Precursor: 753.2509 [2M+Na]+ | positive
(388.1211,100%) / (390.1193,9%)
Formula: C19H19N5OS
Fragments: 388.1211 C19H19N5NaOS+
Instrument: Bruker timsTOF Pro 2
Collision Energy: 20 eV
Ccs: 261.7
